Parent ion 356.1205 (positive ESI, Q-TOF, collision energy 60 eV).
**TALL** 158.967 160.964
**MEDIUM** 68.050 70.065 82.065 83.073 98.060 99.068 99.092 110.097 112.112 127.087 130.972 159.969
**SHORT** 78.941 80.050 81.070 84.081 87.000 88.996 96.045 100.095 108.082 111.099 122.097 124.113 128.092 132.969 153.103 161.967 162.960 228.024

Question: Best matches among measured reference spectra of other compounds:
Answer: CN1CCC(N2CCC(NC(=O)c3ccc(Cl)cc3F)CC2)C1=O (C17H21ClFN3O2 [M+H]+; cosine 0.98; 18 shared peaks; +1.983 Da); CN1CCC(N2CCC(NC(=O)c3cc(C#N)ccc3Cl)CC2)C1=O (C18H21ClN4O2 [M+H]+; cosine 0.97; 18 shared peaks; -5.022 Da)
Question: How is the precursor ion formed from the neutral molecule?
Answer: [M+H]+
Question: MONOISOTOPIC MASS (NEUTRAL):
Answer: 355.1121
Question: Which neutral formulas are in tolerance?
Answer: C19H15F2N3O2 (0.0 ppm), C16H22ClN3O2S (+3.1 ppm), C8H17F4N5O6 (+4.9 ppm), C11H14FN9O4 (-5.8 ppm); 86 CHNOPSFCl formulas within 10 ppm
Question: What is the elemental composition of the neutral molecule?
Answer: C16H22ClN3O2S
Question: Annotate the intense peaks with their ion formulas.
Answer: 158.967 C6H4ClOS+, 127.087 C6H11N2O+, 110.097 C7H12N+, 99.092 C5H11N2+, 99.068 C5H9NO+, 98.060 C5H8NO+, 82.065 C5H8N+, 68.050 C4H6N+
Question: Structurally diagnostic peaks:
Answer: 70.065 = pyrrolinium (proline/pyrrolidine immonium)
Question: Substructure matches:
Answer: amide; lactam; tertiary amine; piperidine; thiophene; aryl chloride
Question: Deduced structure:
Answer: C1CC(NC(=O)c2scc(C)c2Cl)CCN1C1CCN(C)C1=O
Question: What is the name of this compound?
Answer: 3-chloro-4-methyl-N-[1-(1-methyl-2-oxopyrrolidin-3-yl)piperidin-4-yl]thiophene-2-carboxamide
